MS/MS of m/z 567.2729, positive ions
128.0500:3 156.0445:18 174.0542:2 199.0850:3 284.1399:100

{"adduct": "[2M+H]+", "formula": "C16H17N3O2", "fragments": "284.1399 C16H18N3O2+, 156.0445 C10H6NO+", "name": "1-(isoquinoline-4-carbonyl)-7-methyl-1,4-diazepan-5-one", "smiles": "c12ccccc1c(C(=O)N1CCNC(=O)CC1C)cnc2", "instrument": "Bruker timsTOF Pro 2", "collision_energy": "stepped 20/40/60 eV", "ccs": "221.5"}
